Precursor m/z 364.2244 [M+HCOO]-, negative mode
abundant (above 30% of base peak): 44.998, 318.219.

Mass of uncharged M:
319.2260
Deduce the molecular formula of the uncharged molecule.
C18H29N3O2
Formula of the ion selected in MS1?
C19H30N3O4-
Any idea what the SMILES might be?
CCCCNC(=O)CC1CCN(C(=O)c2[nH]c(C)cc2C)CC1
Instrument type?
Orbitrap ID-X
Collision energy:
NCE 20%
